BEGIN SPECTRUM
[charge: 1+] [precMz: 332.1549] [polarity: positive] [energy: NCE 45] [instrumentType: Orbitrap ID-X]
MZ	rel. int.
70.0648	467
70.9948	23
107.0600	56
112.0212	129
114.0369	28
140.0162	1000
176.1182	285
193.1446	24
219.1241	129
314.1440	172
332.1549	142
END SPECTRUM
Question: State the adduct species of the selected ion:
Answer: [M+H]+
Question: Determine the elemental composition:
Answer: C16H21N5OS
Question: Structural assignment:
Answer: Cc1cc(N2CCCC2)nc(CNC(=O)c2sc(C)nc2C)n1
